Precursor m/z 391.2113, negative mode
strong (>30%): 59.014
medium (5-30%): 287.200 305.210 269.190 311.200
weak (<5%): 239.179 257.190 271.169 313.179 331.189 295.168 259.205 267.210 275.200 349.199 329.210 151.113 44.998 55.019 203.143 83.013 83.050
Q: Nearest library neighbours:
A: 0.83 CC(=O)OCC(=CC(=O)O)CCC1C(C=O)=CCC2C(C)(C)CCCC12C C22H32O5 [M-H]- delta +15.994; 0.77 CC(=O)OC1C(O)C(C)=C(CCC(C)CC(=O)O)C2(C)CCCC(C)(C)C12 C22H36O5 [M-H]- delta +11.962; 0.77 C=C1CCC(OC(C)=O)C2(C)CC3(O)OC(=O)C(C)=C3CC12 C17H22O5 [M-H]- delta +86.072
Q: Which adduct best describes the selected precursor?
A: [M-H]-
Q: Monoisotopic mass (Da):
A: 392.2199
Q: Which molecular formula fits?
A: C22H32O6
Q: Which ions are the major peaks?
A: 305.210 C19H29O3-, 287.200 C19H27O2-, 59.014 C2H3O2-
Q: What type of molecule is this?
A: Diterpenoids
Q: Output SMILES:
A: CC(=O)OCC(=CC(=O)O)CCC1C(C=O)=CC(O)C2C(C)(C)CCCC12C
Q: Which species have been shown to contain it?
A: Acritopappus confertus
Q: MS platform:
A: Orbitrap ID-X
Q: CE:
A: 30% (normalized)
